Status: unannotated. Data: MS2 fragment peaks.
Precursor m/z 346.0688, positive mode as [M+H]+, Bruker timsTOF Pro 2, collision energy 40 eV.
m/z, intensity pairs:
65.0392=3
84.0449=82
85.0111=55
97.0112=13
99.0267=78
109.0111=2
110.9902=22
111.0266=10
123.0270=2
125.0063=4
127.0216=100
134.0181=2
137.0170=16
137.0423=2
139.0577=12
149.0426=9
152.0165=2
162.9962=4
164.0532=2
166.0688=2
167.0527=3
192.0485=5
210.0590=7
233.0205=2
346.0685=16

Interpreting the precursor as [M+H]+ gives M = 346.0688 - 1.0073, i.e. 345.0615 Da.
107 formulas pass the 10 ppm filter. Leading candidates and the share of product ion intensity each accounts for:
C13H16FN3O3S2 -0.5 ppm, 97%
C11H10F3N7OS -1.3 ppm, 97%
C14H20NO3PS2 -2.0 ppm, 95%
C10H14F3N3O5S +2.6 ppm, 97%
C16H15N3O2S2 +2.8 ppm, 97%
Tie-break: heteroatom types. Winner C16H15N3O2S2 (+2.8 ppm, RDBE 11); runner-up C13H16FN3O3S2 needs more element kinds.
The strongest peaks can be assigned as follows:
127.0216 C6H7OS+, loss of C10H9N3OS
110.9902 C5H3OS+, loss of C11H13N3OS
99.0267 C5H7S+, loss of C11H9N3O2S
85.0111 C4H5S+, loss of C12H11N3O2S
84.0449 C4H6NO+, loss of C12H10N2OS2
Substructures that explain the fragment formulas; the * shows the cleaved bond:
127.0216 *CC(O*)c1ccsc1
110.9902 *OC(*)c1ccsc1
99.0267 *C(*)c1ccsc1
85.0111 *c1ccsc1
The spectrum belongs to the C16H15N3O2S2 compound C(=O)(c1nc2cccnc2s1)N1CC(C)OC(c2ccsc2)C1.
